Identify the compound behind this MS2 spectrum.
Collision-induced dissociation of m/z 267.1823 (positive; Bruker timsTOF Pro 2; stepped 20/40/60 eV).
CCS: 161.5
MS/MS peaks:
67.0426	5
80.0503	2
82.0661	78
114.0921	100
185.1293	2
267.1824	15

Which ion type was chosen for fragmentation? [M+H]+. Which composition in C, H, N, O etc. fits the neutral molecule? C13H22N4O2. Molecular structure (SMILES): COC1CC(C(=O)NCCn2cc(C)cn2)N(C)C1. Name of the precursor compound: (2S,4S)-4-methoxy-1-methyl-N-[2-(4-methyl-1H-pyrazol-1-yl)ethyl]pyrrolidine-2-carboxamide.
